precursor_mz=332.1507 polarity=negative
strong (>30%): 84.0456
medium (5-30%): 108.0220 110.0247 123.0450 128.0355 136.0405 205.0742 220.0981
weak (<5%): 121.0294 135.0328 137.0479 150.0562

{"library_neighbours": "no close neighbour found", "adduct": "[M-H]-", "formula": "C18H23NO5", "fragments": "220.0981 C12H14NO3-, 205.0742 C11H11NO3-, 128.0355 C5H6NO3-, 108.0220 C6H4O2-, 84.0456 C4H6NO-", "groups": "carboxylic acid; amide; methoxy; benzene ring", "smiles": "COc1cccc(CNC(=O)C2CC2C(=O)O)c1OC1CCCC1", "instrument": "Bruker timsTOF Pro 2", "collision_energy": "40 eV", "ccs": "180.4"}
